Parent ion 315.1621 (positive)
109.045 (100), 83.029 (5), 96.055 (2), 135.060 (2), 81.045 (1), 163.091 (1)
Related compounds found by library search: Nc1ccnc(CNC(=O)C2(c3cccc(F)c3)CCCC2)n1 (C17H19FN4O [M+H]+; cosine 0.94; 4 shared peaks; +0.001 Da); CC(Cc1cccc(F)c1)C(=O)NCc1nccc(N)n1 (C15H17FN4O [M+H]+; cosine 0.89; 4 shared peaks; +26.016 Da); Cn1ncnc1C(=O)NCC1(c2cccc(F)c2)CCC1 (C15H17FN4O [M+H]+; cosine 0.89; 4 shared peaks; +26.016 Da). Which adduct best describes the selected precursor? [M+H]+. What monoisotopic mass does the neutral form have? 314.1543. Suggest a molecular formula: C17H19FN4O. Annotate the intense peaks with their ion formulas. 109.045 C7H6F+. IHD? 10. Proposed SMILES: C(NC(=O)C1(c2ccc(F)cc2)CCCC1)c1nccc(N)n1. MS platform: Bruker timsTOF Pro 2. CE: 60 eV. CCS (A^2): 176.7.
